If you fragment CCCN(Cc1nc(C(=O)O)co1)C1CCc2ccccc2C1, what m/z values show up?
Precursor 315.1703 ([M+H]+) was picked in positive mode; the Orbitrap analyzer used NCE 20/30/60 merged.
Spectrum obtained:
Minor [below 5%]: 116.0617 185.0919
Intermediate [5-30%]: 72.0804 91.0539 129.0695 315.1707
Dominant [above 30% of base peak]: 131.0852 202.1589
